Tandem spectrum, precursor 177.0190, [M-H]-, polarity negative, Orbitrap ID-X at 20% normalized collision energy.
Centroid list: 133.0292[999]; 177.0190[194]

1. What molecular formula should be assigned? C9H6O4
2. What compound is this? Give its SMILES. O=C(O)c1coc2cccc(O)c12
